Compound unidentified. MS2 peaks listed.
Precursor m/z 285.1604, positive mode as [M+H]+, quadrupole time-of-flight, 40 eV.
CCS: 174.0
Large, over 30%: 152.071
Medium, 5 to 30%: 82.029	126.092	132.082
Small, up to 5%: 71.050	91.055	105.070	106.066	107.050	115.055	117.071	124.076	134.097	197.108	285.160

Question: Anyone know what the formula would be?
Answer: C17H20N2O2
Question: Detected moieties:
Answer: amide, benzene ring
Question: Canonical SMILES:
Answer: Cc1noc(C(C)C)c1C(=O)Nc1ccc2c(c1)CCC2
Question: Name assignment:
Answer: N-(2,3-dihydro-1H-inden-5-yl)-3-methyl-5-(propan-2-yl)-1,2-oxazole-4-carboxamide
